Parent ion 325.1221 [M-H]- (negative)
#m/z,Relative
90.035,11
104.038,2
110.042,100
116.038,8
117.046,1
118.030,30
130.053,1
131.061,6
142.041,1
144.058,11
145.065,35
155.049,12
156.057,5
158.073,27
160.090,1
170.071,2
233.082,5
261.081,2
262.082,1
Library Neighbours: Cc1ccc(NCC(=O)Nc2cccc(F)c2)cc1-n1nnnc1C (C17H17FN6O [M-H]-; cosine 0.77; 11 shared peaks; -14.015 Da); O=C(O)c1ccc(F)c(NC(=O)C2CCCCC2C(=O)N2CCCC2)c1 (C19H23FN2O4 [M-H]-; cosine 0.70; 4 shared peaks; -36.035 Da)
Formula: C16H15FN6O
Smiles: Cc1nnnn1-c1cccc(NCC(=O)Nc2ccccc2F)c1
Name: N-(2-fluorophenyl)-2-{[3-(5-methyl-1H-1,2,3,4-tetrazol-1-yl)phenyl]amino}acetamide
Instrument: Bruker timsTOF Pro 2
Collision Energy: 40 eV
Ccs: 181.1
